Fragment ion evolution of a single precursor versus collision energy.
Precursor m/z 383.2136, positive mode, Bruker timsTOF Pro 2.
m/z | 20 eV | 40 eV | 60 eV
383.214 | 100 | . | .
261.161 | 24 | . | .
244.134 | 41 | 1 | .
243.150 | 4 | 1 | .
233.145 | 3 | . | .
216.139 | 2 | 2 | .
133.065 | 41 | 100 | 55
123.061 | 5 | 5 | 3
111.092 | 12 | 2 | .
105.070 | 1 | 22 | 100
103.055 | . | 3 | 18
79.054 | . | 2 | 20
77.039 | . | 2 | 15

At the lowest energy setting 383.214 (C23H28FN2O2+) is the base peak; at the highest, 105.070 (C8H9+) is.
{"adduct": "[M+H]+", "fragments": "261.161 C15H21N2O2+, 244.134 C15H18NO2+, 111.092 C6H11N2+, 105.070 C8H9+, 103.055 C8H7+, 79.054 C6H7+, 77.039 C6H5+", "formula": "C23H27FN2O2", "smiles": "Cc1cc(C)cc(C(=O)N2CCCC(C(=O)NC(C)c3cccc(F)c3)C2)c1"}
